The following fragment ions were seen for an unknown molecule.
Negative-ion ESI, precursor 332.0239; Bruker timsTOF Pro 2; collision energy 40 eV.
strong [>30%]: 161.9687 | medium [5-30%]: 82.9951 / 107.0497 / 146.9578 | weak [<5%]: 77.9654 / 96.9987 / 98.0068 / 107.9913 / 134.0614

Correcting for [M-H]-, the parent compound comes out at 332.0239 + 1.0073 = 333.0312 Da.
Within 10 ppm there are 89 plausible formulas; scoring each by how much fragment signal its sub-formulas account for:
C10H14F3NO4S2 -1.4 ppm, 100%
C12H12FNO7S -2.0 ppm, 100%
C13H13F2NO3S2 +2.1 ppm, 100%
Tie-break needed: C13H13F2NO3S2 = C10H14F3NO4S2 on fragment coverage. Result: C13H13F2NO3S2 (+2.1 ppm, RDBE 7).
Assigned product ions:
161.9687 C4H4NO2S2-, loss of C9H8F2O
146.9578 C4H3O2S2-, loss of C9H9F2NO
107.0497 C7H7O-, loss of C6H5F2NO2S2
Putative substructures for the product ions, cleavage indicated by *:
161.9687 *NS(=O)(=O)c1ccsc1
146.9578 *S(=O)(=O)c1ccsc1
107.0497 *Oc1ccc(C)cc1*
Match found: C13H13F2NO3S2 / Cc1ccc(OC(F)F)c(CNS(=O)(=O)c2ccsc2)c1
Other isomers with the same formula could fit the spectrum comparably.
